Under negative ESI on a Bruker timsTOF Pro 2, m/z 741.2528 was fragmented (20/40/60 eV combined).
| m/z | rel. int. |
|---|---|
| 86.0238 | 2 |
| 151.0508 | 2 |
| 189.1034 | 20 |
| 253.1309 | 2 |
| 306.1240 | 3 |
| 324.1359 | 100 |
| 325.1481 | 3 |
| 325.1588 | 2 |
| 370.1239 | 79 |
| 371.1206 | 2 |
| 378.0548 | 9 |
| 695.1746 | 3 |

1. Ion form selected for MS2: [2M-H]-
2. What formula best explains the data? C19H21N3O3S
3. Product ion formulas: 324.1359 C18H18N3O3-; 189.1034 C11H13N2O-
4. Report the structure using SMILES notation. Cc1ccc(C(=O)N2CSCC2C(=O)Nc2ccc(C)c(C)c2)c(=O)[nH]1
